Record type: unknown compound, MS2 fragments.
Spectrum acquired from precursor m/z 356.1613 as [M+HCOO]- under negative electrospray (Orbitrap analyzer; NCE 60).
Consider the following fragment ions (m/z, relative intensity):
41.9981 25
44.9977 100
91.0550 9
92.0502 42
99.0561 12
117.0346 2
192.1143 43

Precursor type [M+HCOO]-; M(neutral) = 356.1613 - 44.9982 = 311.1631 Da.
Filtering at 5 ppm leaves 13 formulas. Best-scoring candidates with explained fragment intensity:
C18H21N3O2 -0.9 ppm, 100%
C13H22ClN7 +1.9 ppm, 100%
C11H21N9S -3.1 ppm, 100%
C11H18FN9O +4.1 ppm, 100%
Both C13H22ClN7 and C18H21N3O2 rationalize the MS/MS pattern to the same extent, and the correct formula is C18H21N3O2 (-0.9 ppm, RDBE 10).
Main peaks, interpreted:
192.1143 C10H14N3O-, loss of C9H8O3
99.0561 C4H7N2O-, loss of C15H15NO3
92.0502 C6H6N-, loss of C13H16N2O4
91.0550 C7H7-, loss of C12H15N3O4
41.9981 CNO-, loss of C18H22N2O3; cyanate
The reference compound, Cc1ccc(C(=O)NCCCNC(=O)Cc2ccccc2)cn1, has the formula C18H21N3O2.
